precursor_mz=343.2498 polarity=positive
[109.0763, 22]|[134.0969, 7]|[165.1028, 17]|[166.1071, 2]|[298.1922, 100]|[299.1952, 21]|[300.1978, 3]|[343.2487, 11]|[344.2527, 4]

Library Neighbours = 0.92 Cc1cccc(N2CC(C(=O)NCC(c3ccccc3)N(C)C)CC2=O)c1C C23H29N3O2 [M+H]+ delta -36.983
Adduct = [M+H]+
Neutral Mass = 342.2420
Formula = C20H30N4O
Precursor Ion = C20H31N4O+
Fragments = 298.1922 C18H24N3O+, 165.1028 C9H13N2O+, 134.0969 C9H12N+, 109.0763 C6H9N2+
Groups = amide, tertiary amine, benzene ring, pyrazole
Smiles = Cc1ccc(C(CNC(=O)C(C)Cc2c(C)n[nH]c2C)N(C)C)cc1
Instrument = Bruker timsTOF Pro 2
Collision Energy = 20 eV
Ccs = 184.8
